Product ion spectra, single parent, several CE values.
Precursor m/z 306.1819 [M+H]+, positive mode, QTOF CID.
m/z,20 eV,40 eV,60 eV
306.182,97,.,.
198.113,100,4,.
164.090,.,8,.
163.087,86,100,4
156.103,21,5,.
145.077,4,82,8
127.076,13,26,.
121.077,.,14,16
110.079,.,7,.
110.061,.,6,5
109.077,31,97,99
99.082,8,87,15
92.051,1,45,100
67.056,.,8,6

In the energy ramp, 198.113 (C10H16NO3+) starts as the base peak and 92.051 (C6H6N+) ends as it.
Formula	C16H23N3O3
Smiles	COCC1(C(=O)NCCC(=O)Nc2cccc(C)n2)CCC1
Name	3-{[1-(methoxymethyl)cyclobutyl]formamido}-N-(6-methylpyridin-2-yl)propanamide
